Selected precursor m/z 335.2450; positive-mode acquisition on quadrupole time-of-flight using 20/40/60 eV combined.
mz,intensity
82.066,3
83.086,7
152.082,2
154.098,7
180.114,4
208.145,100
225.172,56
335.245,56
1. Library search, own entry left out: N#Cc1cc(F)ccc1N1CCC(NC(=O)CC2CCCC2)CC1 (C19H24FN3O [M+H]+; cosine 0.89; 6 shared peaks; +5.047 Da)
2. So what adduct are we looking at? [M+H]+
3. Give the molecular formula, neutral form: C18H30N4O2
4. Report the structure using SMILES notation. CC(C)(C)c1nc(N2CCC(NC(=O)CC3CCCC3)CC2)no1
